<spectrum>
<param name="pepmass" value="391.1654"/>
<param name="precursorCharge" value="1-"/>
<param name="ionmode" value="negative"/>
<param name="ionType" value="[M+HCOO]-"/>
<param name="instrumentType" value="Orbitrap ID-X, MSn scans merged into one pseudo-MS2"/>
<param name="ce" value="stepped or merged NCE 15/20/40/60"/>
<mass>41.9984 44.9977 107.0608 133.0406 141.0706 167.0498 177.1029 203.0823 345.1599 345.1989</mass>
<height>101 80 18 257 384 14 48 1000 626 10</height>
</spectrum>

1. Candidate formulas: C14H23F5N2O2 (-2.2 ppm), C22H22N2O2 (-2.7 ppm), C11H27FN4O5S (-4.1 ppm); 26 CHNOPSFCl formulas within 5 ppm
2. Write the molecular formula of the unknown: C22H22N2O2
3. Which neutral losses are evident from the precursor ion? CH2O2 (formic acid from the adduct) to 345.1599
4. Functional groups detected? amide, benzene ring
5. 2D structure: c1cccc2cccc(CC(=O)Nc3cccc(NC(=O)C(C)C)c3)c12
